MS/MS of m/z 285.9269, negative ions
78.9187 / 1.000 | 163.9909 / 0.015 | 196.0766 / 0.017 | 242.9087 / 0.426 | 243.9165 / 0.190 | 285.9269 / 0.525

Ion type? [M-H]-
Which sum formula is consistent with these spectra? C10H7BrClNO2
Putative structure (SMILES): CC(=O)Oc1c[nH]c2ccc(Br)c(Cl)c12
Exam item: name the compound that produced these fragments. 5-Bromo-4-chloro-3-indolyl acetate
Instrument: Orbitrap ID-X, MSn scans merged into one pseudo-MS2
Which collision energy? stepped or merged NCE 20/30/40/60
